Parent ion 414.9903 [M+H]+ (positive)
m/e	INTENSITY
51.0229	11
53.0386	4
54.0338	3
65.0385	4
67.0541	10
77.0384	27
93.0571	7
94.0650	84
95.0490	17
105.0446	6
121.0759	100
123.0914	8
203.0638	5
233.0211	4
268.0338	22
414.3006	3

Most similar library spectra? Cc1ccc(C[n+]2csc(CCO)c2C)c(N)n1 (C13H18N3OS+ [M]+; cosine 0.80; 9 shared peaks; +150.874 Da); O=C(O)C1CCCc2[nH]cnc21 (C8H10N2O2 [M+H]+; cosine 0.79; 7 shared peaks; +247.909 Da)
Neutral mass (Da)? 413.9836
Which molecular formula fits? C15H14N2O4S4
Identify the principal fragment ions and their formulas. 268.0338 C11H12N2O2S2+; 123.0914 C7H11N2+; 121.0759 C7H9N2+; 77.0384 C6H5+
Structure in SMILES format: Cc1cccc(NS(=O)(=O)c2cccs2)c1NS(=O)(=O)c1cccs1
Proper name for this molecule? N-{2-methyl-6-[(2-thienylsulfonyl)amino]phenyl}-2-thiophenesulfonamide
MS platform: Orbitrap ID-X, MSn scans merged into one pseudo-MS2
CE: stepped or merged NCE 20/30/40/60
